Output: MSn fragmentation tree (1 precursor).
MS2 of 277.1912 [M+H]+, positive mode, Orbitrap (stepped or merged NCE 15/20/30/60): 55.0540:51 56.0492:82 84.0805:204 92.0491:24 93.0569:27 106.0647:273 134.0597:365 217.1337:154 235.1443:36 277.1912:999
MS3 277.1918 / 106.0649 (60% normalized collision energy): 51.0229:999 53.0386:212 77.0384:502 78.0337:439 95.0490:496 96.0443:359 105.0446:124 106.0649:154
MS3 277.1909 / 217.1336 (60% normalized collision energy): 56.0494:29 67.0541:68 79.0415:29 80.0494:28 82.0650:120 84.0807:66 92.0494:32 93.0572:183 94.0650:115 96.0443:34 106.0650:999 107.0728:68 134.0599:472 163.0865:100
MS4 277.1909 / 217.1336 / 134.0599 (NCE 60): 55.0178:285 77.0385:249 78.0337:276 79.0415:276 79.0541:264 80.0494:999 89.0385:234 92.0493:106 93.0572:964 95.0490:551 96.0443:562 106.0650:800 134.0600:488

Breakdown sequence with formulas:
C16H25N2O2+, minus C9H17NO2 gives C7H8N+
C16H25N2O2+, minus C3H8O gives C13H17N2O+, minus C5H9N gives C8H8NO+
formula: C16H24N2O2
smiles: C(Cc1cccnc1)C(=O)N1CCC(OC(C)C)CC1
